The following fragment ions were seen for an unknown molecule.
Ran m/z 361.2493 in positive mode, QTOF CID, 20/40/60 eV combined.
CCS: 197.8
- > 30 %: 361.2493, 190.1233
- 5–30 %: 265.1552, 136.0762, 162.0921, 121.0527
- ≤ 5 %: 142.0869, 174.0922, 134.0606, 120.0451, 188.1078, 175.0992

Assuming [M+H]+, what neutral mass results? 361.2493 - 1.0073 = 360.2420 Da.
With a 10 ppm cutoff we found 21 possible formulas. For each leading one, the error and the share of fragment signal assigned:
C21H32N2O3 +2.0 ppm, 98%
C19H34F2N2S +2.6 ppm, 19%
C15H33N6O2P +4.9 ppm, 43%
C14H29FN8O2 +6.3 ppm, 22%
C17H28N8O +9.5 ppm, 75%
Discriminating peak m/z 142.0869: C21H32N2O3 explains as C7H12NO2+; C17H28N8O has no candidate.
Selected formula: C21H32N2O3 (error +2.0 ppm, RDBE 7).
Formulas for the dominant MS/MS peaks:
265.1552 C14H21N2O3+, loss of C7H12
190.1233 C12H16NO+, loss of C9H17NO2
174.0922 C11H12NO+, loss of C10H21NO2
162.0921 C10H12NO+, loss of C11H21NO2
142.0869 C7H12NO2+, loss of C14H21NO
136.0762 C8H10NO+, loss of C13H23NO2
134.0606 C8H8NO+, loss of C13H25NO2
121.0527 C7H7NO+, loss of C14H26NO2
Fragment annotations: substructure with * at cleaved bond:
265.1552 *OCC(=O)NC1CCN(c2ccccc2OC)CC1
190.1233 *C1CCN(c2ccccc2OC)CC1
174.0922 *Oc1ccccc1N1CCC(*)CC1
121.0527 *N(*)c1ccccc1OC
Result: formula C21H32N2O3, SMILES C1CN(c2ccccc2OC)CCC1NC(=O)COC1CCC(C)CC1
